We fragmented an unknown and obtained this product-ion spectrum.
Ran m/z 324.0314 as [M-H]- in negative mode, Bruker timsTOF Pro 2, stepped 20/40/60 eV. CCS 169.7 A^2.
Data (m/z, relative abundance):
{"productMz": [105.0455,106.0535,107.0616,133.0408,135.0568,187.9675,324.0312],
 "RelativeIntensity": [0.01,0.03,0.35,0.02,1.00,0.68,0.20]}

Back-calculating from [M-H]-, 324.0314 + 1.0073 yields a neutral mass of 325.0387 Da.
90 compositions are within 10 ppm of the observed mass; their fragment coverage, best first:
C8H10F2N5O5P -0.3 ppm, 100%
C14H13Cl2N3O2 +0.6 ppm, 100%
C9H10ClF2N5O4 -0.8 ppm, 100%
C8H10F3N7S2 -1.4 ppm, 100%
C7H13Cl2N9S -1.5 ppm, 100%
Fragment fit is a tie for C14H13Cl2N3O2 and C8H10F3N7S2. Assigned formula C14H13Cl2N3O2 (+0.6 ppm, RDBE 9).
Consistent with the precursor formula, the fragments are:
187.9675 C7H4Cl2NO-, loss of C7H8N2O
135.0568 C7H7N2O-, loss of C7H5Cl2NO
107.0616 C6H7N2-, loss of C8H5Cl2NO2
106.0535 C6H6N2-, loss of C8H6Cl2NO2
Pieces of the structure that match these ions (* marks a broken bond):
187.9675 *NC(=O)c1cccc(Cl)c1Cl
135.0568 *C1(c2ncc[nH]2)CCOC1
Which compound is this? 2,3-dichloro-N-[3-(1H-imidazol-2-yl)oxolan-3-yl]benzamide, C14H13Cl2N3O2, SMILES O=C(NC1(c2ncc[nH]2)CCOC1)c1cccc(Cl)c1Cl.
